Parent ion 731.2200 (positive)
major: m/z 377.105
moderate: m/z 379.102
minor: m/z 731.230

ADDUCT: [2M+Na]+
NEUTRAL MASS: 354.1150
FORMULA: C18H18N4O2S
INSTRUMENT: Bruker timsTOF Pro 2
COLLISION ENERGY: stepped 20/40/60 eV
CCS: 274.6
